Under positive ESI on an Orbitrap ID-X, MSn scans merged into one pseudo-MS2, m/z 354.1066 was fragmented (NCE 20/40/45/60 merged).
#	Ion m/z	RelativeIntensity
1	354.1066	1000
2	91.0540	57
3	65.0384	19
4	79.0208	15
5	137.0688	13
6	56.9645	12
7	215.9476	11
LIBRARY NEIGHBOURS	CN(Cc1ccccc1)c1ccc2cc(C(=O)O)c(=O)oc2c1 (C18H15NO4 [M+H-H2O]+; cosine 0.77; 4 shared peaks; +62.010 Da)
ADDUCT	[M+Na]+
NEUTRAL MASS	331.1177
FORMULA	C11H20F3N3O3S
PRECURSOR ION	C11H20F3N3NaO3S+
SMILES	CCNC(=O)CN1CC(C(F)(F)F)C(S(=O)(=O)N(C)C)C1
